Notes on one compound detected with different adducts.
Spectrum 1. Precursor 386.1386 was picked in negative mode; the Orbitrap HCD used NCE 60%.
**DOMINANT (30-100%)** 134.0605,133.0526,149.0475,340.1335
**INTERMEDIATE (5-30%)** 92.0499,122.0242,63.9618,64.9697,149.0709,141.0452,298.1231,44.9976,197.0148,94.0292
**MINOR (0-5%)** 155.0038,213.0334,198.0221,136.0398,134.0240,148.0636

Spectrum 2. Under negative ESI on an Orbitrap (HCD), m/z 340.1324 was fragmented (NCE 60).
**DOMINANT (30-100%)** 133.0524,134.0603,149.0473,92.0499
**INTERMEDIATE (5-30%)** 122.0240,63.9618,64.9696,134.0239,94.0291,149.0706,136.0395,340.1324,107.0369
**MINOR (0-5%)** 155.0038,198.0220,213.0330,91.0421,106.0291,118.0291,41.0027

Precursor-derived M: 341.1404 from 386.1386 as [M+HCOO]-, 341.1397 from 340.1324 as [M-H]-.
formula: C15H23N3O4S
fragments: from the [M+HCOO]- precursor, 340.1335 C15H22N3O4S-, 134.0605 C8H8NO-, 133.0526 C8H7NO-, 92.0499 C6H6N-, 63.9618 O2S-
smiles: C(C)(=O)Nc1ccc(S(=O)(=O)NCCCN2CCOCC2)cc1
